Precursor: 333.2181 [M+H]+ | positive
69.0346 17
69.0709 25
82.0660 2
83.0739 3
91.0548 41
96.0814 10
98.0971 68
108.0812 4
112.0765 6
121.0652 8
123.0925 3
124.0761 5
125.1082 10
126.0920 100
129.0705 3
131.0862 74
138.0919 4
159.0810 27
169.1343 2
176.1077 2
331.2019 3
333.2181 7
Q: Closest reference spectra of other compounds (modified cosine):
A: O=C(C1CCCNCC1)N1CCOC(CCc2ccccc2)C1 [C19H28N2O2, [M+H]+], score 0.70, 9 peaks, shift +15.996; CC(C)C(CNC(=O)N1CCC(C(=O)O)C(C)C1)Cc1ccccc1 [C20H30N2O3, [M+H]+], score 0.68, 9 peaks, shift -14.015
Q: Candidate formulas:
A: C19H28N2O3 (+2.5 ppm), C14H29ClN6O (+5.1 ppm), C19H28F4 (-5.7 ppm), C12H25FN8O2 (+7.1 ppm), C19H31ClF2 (+7.8 ppm); 19 CHNOPSFCl formulas within 10 ppm
Q: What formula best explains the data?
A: C19H28N2O3
Q: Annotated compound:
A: rac-methyl 2-benzyl-3-{[(2R,3R)-1,2-dimethylpyrrolidin-3-yl]formamido}butanoate
Q: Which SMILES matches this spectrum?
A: COC(=O)C(Cc1ccccc1)C(C)NC(=O)C1CCN(C)C1C
Q: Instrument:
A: Bruker timsTOF Pro 2
Q: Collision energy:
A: 40 eV
Q: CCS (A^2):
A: 181.7
